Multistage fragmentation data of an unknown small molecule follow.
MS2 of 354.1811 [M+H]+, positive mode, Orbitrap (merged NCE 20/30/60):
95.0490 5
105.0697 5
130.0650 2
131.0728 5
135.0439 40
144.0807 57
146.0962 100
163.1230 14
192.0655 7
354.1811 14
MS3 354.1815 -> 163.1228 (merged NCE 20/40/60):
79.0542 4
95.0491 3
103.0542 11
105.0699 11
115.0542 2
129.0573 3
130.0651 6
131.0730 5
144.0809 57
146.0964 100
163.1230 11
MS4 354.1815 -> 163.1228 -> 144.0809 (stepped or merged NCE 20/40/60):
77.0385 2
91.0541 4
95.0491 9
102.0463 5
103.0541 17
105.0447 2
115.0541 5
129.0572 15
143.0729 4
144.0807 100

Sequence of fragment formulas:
C20H24N3O3+ -(C10H9NO3)-> C10H15N2+ -(H5N)-> C10H10N+
Q: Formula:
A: C20H23N3O3
Q: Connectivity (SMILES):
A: COc1ccccc1C(=O)NCC(=O)NC1CN(C)Cc2ccccc21
